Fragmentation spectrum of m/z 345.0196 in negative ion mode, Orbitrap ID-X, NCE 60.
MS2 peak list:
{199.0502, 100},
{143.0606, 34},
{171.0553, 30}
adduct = [M-H]-
neutral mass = 346.0276
formula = C17H12Cl2N2O2
smiles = Cc1nc2ccccc2nc1OCC(=O)c1ccc(Cl)c(Cl)c1
